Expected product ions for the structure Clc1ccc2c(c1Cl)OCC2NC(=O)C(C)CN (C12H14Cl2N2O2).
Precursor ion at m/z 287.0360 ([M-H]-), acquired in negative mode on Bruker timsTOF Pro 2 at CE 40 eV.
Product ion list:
[[72.0458]=18 | [160.9560]=100 | [173.9637]=15 | [174.9722]=67 | [185.9519]=41 | [198.9593]=28 | [200.9757]=18 | [201.9832]=73]
CCS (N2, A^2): 163.4
